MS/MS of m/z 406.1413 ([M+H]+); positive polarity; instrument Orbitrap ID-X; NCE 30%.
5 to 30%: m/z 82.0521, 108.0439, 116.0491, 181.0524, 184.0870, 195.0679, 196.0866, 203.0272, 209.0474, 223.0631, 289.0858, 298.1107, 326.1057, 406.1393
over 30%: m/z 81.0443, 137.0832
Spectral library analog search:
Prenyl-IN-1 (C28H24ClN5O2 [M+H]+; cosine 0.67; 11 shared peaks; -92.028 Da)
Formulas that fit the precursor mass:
C21H24ClNO5 (-0.7 ppm), C14H21ClFN7O4 (+3.1 ppm), C22H20ClN5O (-4.0 ppm); 73 CHNOPSFCl formulas within 5 ppm
Based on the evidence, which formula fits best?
C22H20ClN5O
2D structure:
n1cc(CN2CCN(c3cccc(Cl)c3)C(=O)C2)n(Cc2ccc(C#N)cc2)c1
